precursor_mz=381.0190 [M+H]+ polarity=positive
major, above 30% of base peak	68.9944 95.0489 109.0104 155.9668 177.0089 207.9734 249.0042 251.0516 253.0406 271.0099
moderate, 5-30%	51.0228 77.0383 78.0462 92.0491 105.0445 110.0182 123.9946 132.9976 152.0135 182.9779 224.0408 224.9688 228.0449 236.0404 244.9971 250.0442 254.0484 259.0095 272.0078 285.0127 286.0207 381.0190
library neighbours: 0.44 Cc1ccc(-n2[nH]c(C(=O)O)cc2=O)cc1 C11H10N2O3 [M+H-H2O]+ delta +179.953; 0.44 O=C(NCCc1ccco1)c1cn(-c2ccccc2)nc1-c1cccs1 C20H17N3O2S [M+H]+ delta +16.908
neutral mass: 380.0110
candidate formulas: C9H8ClF2N8O3P (+1.0 ppm), C16H8ClF3N4S (+1.8 ppm), C16H2F6N4O (-4.1 ppm), C10H16Cl2F5O3P (-4.5 ppm); 103 CHNOPSFCl formulas within 5 ppm
formula: C16H8ClF3N4S
smiles: FC(F)(F)c1nnc2c(Sc3ccccc3)nc3ccc(Cl)cc3n12
instrument: Orbitrap ID-X
collision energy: NCE 60%
